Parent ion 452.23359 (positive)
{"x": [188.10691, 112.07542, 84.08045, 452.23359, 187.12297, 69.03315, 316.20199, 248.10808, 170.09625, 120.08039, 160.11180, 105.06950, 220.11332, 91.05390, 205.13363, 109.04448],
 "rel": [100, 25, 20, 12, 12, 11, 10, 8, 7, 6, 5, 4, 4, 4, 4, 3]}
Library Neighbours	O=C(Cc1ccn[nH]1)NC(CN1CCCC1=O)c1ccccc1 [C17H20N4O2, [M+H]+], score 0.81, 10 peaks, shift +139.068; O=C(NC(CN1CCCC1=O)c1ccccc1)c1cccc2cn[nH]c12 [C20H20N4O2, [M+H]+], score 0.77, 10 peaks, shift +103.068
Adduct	[M+H]+
Formula	C26H30FN3O3
Smiles	O=C(NC(CN1CCCC1=O)c1ccccc1)C1CCCN(C(=O)Cc2ccc(F)cc2)C1
Instrument	Orbitrap ID-X
Collision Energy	merged NCE 20/30/60
